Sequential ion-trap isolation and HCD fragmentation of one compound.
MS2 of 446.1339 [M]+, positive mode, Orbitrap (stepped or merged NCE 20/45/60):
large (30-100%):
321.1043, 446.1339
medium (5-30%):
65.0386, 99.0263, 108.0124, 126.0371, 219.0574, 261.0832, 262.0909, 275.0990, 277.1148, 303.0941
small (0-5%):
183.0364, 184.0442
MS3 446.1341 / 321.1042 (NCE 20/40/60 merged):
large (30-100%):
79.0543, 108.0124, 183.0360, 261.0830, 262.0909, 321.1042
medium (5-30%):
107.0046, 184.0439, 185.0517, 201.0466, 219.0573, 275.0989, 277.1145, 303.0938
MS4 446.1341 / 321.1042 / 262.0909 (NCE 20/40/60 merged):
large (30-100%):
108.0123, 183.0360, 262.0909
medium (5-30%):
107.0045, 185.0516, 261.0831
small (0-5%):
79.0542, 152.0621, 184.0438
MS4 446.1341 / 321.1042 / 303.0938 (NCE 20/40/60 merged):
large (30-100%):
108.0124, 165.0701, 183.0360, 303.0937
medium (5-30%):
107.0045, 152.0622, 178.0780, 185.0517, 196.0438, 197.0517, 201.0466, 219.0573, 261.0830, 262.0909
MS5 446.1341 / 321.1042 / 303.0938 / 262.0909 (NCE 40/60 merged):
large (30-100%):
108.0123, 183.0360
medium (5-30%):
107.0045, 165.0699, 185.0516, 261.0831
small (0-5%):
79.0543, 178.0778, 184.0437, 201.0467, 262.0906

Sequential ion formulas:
C26H25NO2PS+, minus C6H7NS gives C20H18O2P+, minus C2H3O2 gives C18H15P+
C26H25NO2PS+, minus C6H7NS gives C20H18O2P+, minus H2O gives C20H16OP+, minus C2HO gives C18H15P+
FORMULA: C26H25NO2PS+
SMILES: Cc1ncsc1CCOC(=O)C[P+](c1ccccc1)(c1ccccc1)c1ccccc1
